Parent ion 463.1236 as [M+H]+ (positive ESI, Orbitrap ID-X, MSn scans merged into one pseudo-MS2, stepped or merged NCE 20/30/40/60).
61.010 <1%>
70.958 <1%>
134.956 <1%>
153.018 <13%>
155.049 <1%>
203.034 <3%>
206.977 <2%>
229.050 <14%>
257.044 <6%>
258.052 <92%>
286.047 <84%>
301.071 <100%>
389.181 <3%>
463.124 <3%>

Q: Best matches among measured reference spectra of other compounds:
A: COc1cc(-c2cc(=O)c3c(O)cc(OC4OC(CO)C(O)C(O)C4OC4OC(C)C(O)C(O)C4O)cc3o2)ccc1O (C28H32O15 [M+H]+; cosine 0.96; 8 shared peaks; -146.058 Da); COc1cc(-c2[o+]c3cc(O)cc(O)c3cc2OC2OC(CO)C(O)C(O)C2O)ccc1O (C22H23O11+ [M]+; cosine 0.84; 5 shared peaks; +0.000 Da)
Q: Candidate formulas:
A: C22H22O11 (+0.2 ppm), C16H20F6N4O3S (+0.6 ppm), C25H23N2O3PS (-0.8 ppm), C19H25ClF5O3P (+2.9 ppm), C15H18F3N8O4P (+4.9 ppm); 187 CHNOPSFCl formulas within 5 ppm
Q: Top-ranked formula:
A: C22H22O11
Q: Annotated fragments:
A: 301.071 C16H13O6+; 286.047 C15H10O6+; 258.052 C14H10O5+
Q: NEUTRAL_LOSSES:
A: C6H10O5 (an anhydrohexose) to 301.071
Q: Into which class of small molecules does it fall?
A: Phenylpropanoids and polyketides > Flavonoids
Q: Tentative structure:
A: COc1ccc(-c2cc(=O)c3c(O)cc(OC4OC(CO)C(O)C(O)C4O)cc3o2)cc1O
